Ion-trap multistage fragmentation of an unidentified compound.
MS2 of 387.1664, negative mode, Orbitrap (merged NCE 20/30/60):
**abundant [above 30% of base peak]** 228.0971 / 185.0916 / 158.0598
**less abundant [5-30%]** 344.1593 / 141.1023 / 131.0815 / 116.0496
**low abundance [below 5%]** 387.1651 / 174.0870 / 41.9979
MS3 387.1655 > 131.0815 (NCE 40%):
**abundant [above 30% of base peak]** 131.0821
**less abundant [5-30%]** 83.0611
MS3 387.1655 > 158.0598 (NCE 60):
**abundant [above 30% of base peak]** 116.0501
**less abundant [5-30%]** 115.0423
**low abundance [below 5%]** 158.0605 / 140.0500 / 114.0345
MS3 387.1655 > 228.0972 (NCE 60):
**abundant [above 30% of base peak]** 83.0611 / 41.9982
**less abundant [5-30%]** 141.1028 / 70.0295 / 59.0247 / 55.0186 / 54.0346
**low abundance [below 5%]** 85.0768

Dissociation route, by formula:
C19H23N4O5- -(C10H9NO)-> C9H14N3O4-
Adduct	[M-H]-
Formula	C19H24N4O5
Class	Amino acids, peptides, and analogues
Smiles	CC(=O)c1cn(CCC(=O)NC(CCCNC(N)=O)C(=O)O)c2ccccc12
